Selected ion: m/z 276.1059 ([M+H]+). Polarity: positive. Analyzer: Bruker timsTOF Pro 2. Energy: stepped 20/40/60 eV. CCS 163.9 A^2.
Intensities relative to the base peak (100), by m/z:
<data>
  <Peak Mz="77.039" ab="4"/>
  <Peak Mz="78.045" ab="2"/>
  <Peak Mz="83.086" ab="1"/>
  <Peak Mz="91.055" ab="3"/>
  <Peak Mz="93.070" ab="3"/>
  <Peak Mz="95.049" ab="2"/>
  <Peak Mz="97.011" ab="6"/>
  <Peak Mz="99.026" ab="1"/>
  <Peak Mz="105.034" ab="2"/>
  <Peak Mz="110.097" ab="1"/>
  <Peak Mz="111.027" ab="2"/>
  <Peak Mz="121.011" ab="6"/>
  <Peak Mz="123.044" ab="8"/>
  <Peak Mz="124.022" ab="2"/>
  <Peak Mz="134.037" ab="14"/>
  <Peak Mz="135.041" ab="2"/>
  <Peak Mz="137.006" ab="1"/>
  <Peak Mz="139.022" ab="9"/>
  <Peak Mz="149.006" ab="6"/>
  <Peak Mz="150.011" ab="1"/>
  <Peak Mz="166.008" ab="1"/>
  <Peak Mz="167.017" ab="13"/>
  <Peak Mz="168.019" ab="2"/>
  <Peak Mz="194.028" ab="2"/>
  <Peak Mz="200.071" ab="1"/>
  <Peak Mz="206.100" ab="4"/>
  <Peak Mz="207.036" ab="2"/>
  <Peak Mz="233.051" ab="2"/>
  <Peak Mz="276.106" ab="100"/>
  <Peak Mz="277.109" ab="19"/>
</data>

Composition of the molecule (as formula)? C15H17NO2S
SMILES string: Oc1ccc(-c2csc(C3CCCCC3)n2)c(O)c1
State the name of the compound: 4-(2-cyclohexyl-1,3-thiazol-4-yl)benzene-1,3-diol
